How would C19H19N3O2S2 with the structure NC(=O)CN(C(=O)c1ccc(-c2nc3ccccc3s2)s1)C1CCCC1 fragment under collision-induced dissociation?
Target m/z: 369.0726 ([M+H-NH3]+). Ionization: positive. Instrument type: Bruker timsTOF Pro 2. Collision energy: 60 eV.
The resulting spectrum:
172.0222 31
215.9941 100
217.9903 10
243.9889 20
245.9852 3
CCS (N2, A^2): 188.1
